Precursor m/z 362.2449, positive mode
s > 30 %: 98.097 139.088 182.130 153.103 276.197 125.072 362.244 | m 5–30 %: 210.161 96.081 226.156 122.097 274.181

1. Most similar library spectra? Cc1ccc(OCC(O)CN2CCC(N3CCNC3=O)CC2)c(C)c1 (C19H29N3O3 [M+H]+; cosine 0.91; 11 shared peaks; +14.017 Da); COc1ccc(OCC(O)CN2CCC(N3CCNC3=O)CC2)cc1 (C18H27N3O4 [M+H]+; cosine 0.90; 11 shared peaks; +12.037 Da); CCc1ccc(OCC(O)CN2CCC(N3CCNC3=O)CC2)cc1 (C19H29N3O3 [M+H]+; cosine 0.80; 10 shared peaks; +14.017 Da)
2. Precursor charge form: [M+H]+
3. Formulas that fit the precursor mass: C20H31N3O3 (+3.0 ppm), C20H31F4N (-4.5 ppm), C17H35N3O3S (-6.3 ppm), C18H30F3N3O (+9.8 ppm); 20 CHNOPSFCl formulas within 10 ppm
4. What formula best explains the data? C20H31N3O3
5. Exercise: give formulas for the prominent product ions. 276.197 C17H26NO2+, 182.130 C9H16N3O+, 153.103 C8H13N2O+, 139.088 C7H11N2O+, 98.097 C6H12N+
6. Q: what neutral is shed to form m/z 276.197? C3H6N2O
7. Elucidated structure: Cc1ccc(C)c(OCC(O)CN2CCC(N3CCNC3=O)CC2)c1C
8. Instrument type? Bruker timsTOF Pro 2
9. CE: 40 eV
10. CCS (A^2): 192.8
